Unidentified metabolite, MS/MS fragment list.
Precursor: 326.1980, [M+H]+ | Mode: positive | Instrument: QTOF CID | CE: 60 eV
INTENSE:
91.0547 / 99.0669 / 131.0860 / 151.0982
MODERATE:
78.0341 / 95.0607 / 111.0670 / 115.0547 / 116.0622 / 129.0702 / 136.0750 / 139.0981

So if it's [M+H]+, the molecule itself is 326.1980 - 1.0073 = 325.1907 Da.
Against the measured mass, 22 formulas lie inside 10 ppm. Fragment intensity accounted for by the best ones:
C18H23N5O +1.4 ppm, 100%
C15H24FN5O2 -2.1 ppm, 100%
C15H27N5OS -8.9 ppm, 100%
Candidate C18H23N5O preferred (+1.4 ppm, RDBE 10); candidates such as C15H24FN5O2 achieve the same coverage only with more heteroatom kinds.
Formulas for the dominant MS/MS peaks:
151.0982 C7H11N4+, loss of C11H13NO
131.0860 C10H11+, loss of C8H13N5O
129.0702 C10H9+, loss of C8H15N5O
116.0622 C9H8+, loss of C9H16N5O
115.0547 C9H7+, loss of C9H17N5O
111.0670 C4H7N4+, loss of C14H17NO
99.0669 C3H7N4+, loss of C15H17NO
91.0547 C7H7+, loss of C11H17N5O; benzyl/tropylium
78.0341 C5H4N+, loss of C13H20N4O
Substructures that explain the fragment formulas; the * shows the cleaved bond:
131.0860 *Cc1ccc2c(c1)CCC2
129.0702 *Cc1ccc2c(c1)CCC2
116.0622 *c1ccc2c(c1)CCC2
115.0547 *c1ccc2c(c1)CCC2
Assigned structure Cn1nc(C2CCCN2C(=O)Cc2ccc3c(c2)CCC3)nc1N; molecular formula C18H23N5O.
